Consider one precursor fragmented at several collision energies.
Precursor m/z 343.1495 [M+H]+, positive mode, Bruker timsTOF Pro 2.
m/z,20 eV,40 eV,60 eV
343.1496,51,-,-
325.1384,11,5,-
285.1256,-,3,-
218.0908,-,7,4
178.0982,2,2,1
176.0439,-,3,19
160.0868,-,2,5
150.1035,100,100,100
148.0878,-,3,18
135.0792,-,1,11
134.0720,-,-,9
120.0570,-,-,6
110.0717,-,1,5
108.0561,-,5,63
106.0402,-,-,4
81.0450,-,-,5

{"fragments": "325.1384 C14H16F3N6+; 176.0439 C6H5F3N3+; 108.0561 C5H6N3+", "formula": "C14H17F3N6O", "smiles": "Cn1ccc(N2CCCC(Nc3ccn(CC(F)(F)F)n3)C2=O)n1"}
